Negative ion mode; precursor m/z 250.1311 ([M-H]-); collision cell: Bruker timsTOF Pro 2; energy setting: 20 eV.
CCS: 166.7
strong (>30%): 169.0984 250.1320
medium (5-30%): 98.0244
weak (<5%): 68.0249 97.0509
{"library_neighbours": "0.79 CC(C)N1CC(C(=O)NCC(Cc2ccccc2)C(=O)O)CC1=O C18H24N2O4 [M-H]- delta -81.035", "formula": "C11H17N5O2", "groups": "amide; lactam", "smiles": "CC(C)N1CC(C(=O)NCc2c[nH]nn2)CC1=O", "name": "5-oxo-1-(propan-2-yl)-N-[(1H-1,2,3-triazol-4-yl)methyl]pyrrolidine-3-carboxamide"}
